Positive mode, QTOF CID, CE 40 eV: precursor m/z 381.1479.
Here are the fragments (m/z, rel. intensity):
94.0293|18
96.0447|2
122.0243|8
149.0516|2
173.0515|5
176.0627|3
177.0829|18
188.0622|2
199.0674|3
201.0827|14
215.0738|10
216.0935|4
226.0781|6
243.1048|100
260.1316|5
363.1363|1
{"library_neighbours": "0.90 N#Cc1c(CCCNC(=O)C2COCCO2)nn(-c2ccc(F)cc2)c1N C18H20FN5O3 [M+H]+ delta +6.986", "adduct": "[M+H]+", "candidate_formulas": "C19H17FN6O2 (+2.4 ppm), C16H29O6PS (-4.3 ppm), C13H22ClFN6O4 (+8.2 ppm); 119 CHNOPSFCl formulas within 10 ppm", "formula": "C19H17FN6O2", "name": "N-{3-[5-amino-4-cyano-1-(4-fluorophenyl)-1H-pyrazol-3-yl]propyl}-3-hydroxypyridine-2-carboxamide", "smiles": "N#Cc1c(CCCNC(=O)c2ncccc2O)nn(-c2ccc(F)cc2)c1N"}
